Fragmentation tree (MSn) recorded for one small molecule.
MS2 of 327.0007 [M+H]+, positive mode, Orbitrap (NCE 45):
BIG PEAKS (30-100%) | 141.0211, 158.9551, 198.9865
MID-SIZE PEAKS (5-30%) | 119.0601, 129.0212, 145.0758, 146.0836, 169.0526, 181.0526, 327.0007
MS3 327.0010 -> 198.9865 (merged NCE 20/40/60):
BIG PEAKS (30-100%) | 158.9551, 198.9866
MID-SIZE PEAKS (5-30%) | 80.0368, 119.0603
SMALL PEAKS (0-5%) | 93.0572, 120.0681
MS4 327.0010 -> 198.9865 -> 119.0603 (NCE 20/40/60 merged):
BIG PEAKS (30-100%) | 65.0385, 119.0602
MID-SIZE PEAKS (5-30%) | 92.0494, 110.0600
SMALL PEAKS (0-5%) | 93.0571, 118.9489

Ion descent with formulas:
C12H13BrClN4+ -(C5H5ClN2)-> C7H8BrN2+ -(BrH)-> C7H7N2+
Suggest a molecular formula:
C12H12BrClN4
Structure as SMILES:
Clc1cnccc1N1CC(Cn2cc(Br)cn2)C1
